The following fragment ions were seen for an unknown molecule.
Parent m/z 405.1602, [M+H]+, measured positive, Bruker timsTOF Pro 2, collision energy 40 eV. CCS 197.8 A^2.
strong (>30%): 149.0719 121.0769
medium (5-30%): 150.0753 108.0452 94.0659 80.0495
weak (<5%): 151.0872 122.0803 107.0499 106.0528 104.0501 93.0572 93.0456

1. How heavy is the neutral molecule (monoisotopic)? 404.1518
2. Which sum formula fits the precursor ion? C19H25N4O4S+
3. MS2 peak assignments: 149.0719 C8H9N2O+; 121.0769 C7H9N2+; 80.0495 C5H6N+
4. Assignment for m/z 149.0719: C8H9N2O+
5. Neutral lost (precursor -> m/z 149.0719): C11H16N2O3S
6. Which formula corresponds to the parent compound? C19H24N4O4S
7. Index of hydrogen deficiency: 10
8. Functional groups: amide; methoxy; sulfonamide; benzene ring; piperazine; pyrazole
9. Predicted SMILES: c1cc(S(=O)(=O)N2CCN(C(=O)c3cn(C)nc3C3CC3)CC2)ccc1OC
